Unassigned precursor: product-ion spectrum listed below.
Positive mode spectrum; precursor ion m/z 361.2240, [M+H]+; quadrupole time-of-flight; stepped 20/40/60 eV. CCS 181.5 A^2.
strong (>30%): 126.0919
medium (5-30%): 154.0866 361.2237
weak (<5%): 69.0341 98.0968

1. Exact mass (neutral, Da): 360.2161
2. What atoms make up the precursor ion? C19H29N4O3+
3. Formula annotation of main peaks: 154.0866 C8H12NO2+; 126.0919 C7H12NO+; 98.0968 C6H12N+
4. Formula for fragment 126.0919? C7H12NO+
5. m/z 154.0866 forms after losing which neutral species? C11H17N3O
6. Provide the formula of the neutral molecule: C19H28N4O3
7. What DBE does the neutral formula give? 8
8. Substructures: amide; lactam; pyridine; piperazine
9. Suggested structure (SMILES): CCOc1cccc(N2CCN(C(=O)C(CC)N3CCCC3=O)CC2)n1
10. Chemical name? 1-{1-[4-(6-ethoxypyridin-2-yl)piperazin-1-yl]-1-oxobutan-2-yl}pyrrolidin-2-one
